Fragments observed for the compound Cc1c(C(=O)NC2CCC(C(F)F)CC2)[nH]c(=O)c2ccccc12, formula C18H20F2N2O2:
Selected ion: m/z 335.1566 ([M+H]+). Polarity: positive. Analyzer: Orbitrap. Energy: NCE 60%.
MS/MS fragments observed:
30-100%: 158.0600 / 130.0650. 5-30%: 176.0708 / 131.0490 / 103.0540 / 130.0286 / 164.0820. 0-5%: 59.0489 / 185.0710.
